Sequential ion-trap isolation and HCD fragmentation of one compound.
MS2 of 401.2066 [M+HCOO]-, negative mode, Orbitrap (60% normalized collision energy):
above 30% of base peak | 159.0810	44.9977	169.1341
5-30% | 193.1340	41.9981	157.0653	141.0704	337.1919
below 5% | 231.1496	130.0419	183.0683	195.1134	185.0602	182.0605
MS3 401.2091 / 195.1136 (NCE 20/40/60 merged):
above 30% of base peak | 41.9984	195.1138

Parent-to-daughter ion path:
C22H29N2O5-, minus C12H14O3 gives C10H15N2O2-
What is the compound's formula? C21H28N2O3. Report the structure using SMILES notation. CC1(C)CCC(NC(=O)C2CC23CCOc2ccccc23)(C(N)=O)CC1.
